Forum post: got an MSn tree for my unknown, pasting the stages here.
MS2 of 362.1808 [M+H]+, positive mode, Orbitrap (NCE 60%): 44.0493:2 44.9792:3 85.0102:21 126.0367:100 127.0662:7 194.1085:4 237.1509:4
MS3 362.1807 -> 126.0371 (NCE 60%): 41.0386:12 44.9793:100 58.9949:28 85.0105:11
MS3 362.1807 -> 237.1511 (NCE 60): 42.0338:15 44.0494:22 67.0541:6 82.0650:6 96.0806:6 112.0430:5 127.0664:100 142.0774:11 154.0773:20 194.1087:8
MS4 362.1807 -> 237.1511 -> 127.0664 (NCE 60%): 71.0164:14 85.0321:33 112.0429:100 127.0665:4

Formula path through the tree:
C18H25FN5S+ -(C12H17FN4)-> C6H8NS+
C18H25FN5S+ -(C6H7NS)-> C12H18FN4+ -(C6H10N2)-> C6H8FN2+
1. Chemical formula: C18H24FN5S
2. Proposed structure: CCc1ncnc(N2CC3CN(Cc4sc(C)nc4C)CC3C2)c1F
